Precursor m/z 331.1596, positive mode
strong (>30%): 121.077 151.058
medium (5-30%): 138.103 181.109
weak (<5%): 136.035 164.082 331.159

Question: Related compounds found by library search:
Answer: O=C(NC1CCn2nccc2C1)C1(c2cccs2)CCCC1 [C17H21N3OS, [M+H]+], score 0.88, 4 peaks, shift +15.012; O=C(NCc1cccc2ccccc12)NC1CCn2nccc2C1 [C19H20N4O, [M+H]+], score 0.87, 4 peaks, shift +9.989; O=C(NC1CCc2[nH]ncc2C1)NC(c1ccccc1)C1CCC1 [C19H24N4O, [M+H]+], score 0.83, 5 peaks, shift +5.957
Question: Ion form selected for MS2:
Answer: [M+H]+
Question: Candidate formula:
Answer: C17H22N4OS
Question: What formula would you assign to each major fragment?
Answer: 181.109 C8H13N4O+; 151.058 C9H11S+; 138.103 C7H12N3+; 136.035 C8H8S+; 121.077 C7H9N2+
Question: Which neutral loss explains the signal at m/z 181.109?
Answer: C9H10S
Question: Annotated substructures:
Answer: urea, thioether, benzene ring, pyrazole
Question: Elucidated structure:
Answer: [nH]1ncc2c1C(NC(=O)NC(C)c1ccccc1SC)CCC2
Question: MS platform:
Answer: Bruker timsTOF Pro 2
Question: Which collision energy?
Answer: 20 eV
Question: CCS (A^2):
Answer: 176.2
